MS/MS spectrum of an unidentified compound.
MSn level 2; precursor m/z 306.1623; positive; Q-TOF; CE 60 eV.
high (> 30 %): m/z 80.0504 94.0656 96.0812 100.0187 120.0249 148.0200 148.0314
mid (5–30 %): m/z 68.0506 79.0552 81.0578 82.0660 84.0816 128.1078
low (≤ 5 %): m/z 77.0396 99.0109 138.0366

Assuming [M+H]+, subtracting the adduct gives 306.1623 - 1.0073 = 305.1550 Da for the neutral.
Elemental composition C16H20FN3O2 (+3.5 ppm, RDBE 8), picked from 24 formulas within 10 ppm.
Breaking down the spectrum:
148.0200 C8H3FNO+, loss of C8H18N2O
120.0249 C7H3FN+, loss of C9H18N2O2
100.0187 C7H2N+, loss of C9H19FN2O2
96.0812 C6H10N+, loss of C10H11FN2O2
94.0656 C6H8N+, loss of C10H13FN2O2
82.0660 C5H8N+, loss of C11H13FN2O2
81.0578 C5H7N+, loss of C11H14FN2O2
Record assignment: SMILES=CN1CC(OC)CC1CN(C)C(=O)c1ccc(F)c(C#N)c1; formula=C16H20FN3O2
Chiral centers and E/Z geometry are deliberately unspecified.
